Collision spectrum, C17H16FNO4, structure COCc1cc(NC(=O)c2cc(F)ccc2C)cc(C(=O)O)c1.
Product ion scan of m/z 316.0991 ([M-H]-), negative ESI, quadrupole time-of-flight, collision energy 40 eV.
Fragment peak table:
89.0390 / 17 C7H5-
109.0455 / 61 C7H6F-
152.0515 / 100 C8H7FNO-
162.0577 / 6
272.1108 / 4 C16H15FNO2-
